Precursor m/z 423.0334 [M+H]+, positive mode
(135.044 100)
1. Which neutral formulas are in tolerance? C13H15Cl2F3N2O6 (+0.5 ppm), C26H12ClO2P (-0.5 ppm), C19H16Cl2N2O3S (+0.6 ppm), C20H17Cl2O4P (+4.7 ppm); 169 CHNOPSFCl formulas within 5 ppm
2. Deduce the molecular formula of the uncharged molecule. C19H16Cl2N2O3S
3. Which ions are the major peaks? 135.044 C8H7O2+
4. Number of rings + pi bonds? 12
5. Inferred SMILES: OCc1cnc(SCc2ccc(Cl)cc2Cl)n1Cc1ccc2c(c1)OCO2
6. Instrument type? Orbitrap ID-X
7. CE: 30% (normalized)
